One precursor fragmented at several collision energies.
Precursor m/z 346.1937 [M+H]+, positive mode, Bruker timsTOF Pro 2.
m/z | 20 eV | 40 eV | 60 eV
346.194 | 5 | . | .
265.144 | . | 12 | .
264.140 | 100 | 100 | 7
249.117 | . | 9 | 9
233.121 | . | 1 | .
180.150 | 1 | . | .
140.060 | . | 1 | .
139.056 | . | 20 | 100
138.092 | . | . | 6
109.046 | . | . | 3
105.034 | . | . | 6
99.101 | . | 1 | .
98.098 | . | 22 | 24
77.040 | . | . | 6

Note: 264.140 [C15H19FNO2+] is the top peak at low CE, replaced by 139.056 [C8H8FO+] once the energy is high.
Fragment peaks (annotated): 264.140 C15H19FNO2+, 139.056 C8H8FO+, 98.098 C6H12N+. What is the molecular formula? C19H24FN3O2. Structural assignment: COc1ccc(CC(=O)N2CCCCC2Cn2cc(C)cn2)cc1F.
